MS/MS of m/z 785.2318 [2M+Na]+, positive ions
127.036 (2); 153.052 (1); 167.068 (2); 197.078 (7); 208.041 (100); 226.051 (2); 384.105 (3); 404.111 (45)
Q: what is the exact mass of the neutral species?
381.1210
Identify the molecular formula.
C19H21F2NO3S
Which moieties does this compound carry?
sulfonamide; benzene ring; aryl fluoride
Proposed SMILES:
CCc1ccccc1S(=O)(=O)NC1(c2ccc(F)cc2F)CCOCC1
Which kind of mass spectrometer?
Bruker timsTOF Pro 2
Collision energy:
60 eV
CCS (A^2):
261.3
